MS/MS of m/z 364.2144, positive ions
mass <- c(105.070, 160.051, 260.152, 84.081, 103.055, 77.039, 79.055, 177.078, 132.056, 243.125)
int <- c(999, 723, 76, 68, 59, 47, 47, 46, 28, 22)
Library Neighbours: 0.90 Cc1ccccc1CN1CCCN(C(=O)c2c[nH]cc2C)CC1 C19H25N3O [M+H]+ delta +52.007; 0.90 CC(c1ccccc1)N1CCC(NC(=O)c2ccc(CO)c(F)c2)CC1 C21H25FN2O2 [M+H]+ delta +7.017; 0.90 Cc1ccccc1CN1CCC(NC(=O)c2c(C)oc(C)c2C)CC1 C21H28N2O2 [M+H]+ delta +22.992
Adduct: [M+H]+
Candidate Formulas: C21H25N5O (+3.3 ppm), C13H26F5N5O (+3.8 ppm), C16H25F4N5 (+6.9 ppm), C18H31F2NO2S (+7.6 ppm), C15H30FN5O2S (-9.1 ppm); 30 CHNOPSFCl formulas within 10 ppm
Formula: C21H25N5O
Precursor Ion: C21H26N5O+
Smiles: Cc1[nH]nc2ncc(C(=O)NC3CCN(C(C)c4ccccc4)CC3)cc12
Instrument: Bruker timsTOF Pro 2
Collision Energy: 40 eV
